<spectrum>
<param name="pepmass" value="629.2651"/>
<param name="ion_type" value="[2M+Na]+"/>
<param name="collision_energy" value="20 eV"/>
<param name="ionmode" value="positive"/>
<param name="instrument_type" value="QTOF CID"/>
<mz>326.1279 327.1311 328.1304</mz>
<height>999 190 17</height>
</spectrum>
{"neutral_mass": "303.1383", "formula": "C16H18FN3O2"}
